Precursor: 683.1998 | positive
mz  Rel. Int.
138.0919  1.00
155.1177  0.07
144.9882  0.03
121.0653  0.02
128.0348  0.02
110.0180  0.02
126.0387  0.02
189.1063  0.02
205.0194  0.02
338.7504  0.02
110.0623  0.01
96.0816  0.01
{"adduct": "[2M+H]+", "neutral_mass": "341.0965", "formula": "C15H20ClN3O2S", "fragments": "155.1177 C8H15N2O+; 138.0919 C8H12NO+", "groups": "lactam, urea, thiophene, aryl chloride", "smiles": "O=C1CC2(NC(=O)NCCc3ccc(Cl)s3)CCCCC2N1", "instrument": "Bruker timsTOF Pro 2", "collision_energy": "60 eV", "ccs": "238.4"}
